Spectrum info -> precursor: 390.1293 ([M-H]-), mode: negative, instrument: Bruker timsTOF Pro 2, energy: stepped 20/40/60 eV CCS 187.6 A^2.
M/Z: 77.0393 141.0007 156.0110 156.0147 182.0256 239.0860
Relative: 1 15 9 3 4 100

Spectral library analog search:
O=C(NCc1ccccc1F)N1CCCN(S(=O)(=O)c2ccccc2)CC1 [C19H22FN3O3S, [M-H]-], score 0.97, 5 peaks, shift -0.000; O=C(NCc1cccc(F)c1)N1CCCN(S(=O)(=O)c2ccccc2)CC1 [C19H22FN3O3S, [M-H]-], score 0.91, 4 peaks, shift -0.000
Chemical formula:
C19H22FN3O3S
Write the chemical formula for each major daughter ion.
239.0860 C11H15N2O2S-, 141.0007 C6H5O2S-
Structure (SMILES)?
C1CCN(C(=O)NCc2ccc(F)cc2)CCN1S(=O)(=O)c1ccccc1
